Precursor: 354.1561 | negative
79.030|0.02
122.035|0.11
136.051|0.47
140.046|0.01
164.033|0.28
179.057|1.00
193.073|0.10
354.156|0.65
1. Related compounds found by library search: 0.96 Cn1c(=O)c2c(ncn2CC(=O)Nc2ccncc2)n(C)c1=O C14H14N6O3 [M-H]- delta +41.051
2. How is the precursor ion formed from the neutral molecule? [M-H]-
3. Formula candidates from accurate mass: C13H22ClN9O (-0.6 ppm), C18H29NO2S2 (-1.7 ppm), C18H21N5O3 (-3.0 ppm), C17H29Cl2F2N (-3.2 ppm), C15H30FNO3S2 (-4.9 ppm); 24 CHNOPSFCl formulas within 5 ppm
4. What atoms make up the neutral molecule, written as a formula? C18H21N5O3
5. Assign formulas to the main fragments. 193.073 C8H9N4O2-, 179.057 C7H7N4O2-, 164.033 C6H4N4O2-
6. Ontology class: Organoheterocyclic compounds > Imidazopyrimidines > Purines and purine derivatives
7. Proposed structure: CC(C)c1ccc(NC(=O)Cn2cnc3c2c(=O)n(C)c(=O)n3C)cc1
8. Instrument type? Orbitrap ID-X
9. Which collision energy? stepped or merged NCE 20/30/60
